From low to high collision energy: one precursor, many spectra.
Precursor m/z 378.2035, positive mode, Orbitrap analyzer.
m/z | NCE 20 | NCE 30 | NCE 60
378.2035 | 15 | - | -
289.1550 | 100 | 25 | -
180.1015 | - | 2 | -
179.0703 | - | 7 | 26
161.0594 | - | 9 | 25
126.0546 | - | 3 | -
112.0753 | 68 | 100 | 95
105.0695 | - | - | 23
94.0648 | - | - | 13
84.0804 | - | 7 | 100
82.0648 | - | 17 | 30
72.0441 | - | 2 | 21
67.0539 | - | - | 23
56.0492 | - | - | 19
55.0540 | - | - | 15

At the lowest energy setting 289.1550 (C16H21N2O3+) is the base peak; at the highest, 84.0804 (C5H10N+) is.
- State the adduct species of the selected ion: [M+H]+
- Formula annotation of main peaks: 289.1550 C16H21N2O3+, 179.0703 C10H11O3+, 161.0594 C10H9O2+, 112.0753 C6H10NO+, 105.0695 C8H9+, 94.0648 C6H8N+, 84.0804 C5H10N+, 82.0648 C5H8N+
- Give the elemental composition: C19H27N3O5
- Compound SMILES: COc1cc(C(=O)O)ccc1CCNC(=O)C1CCN(C(=O)N(C)C)CC1
